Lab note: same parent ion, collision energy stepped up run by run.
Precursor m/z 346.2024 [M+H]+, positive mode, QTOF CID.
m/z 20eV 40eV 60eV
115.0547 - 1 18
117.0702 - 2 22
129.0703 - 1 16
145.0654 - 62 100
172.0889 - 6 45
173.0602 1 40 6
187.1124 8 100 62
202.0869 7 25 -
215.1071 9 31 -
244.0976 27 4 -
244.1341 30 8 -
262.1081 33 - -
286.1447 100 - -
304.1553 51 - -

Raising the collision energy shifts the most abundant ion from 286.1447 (C17H20NO3+) to 145.0654 (C10H9O+).
- Dominant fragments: 304.1553 C17H22NO4+, 286.1447 C17H20NO3+, 262.1081 C14H16NO4+, 244.1341 C15H18NO2+, 244.0976 C14H14NO3+, 215.1071 C14H15O2+, 202.0869 C12H12NO2+, 187.1124 C13H15O+
- What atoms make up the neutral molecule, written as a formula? C20H27NO4
- Which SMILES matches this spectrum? Cc1cc2occ(CC(=O)NCCC(=O)OC(C)C)c2cc1C(C)C
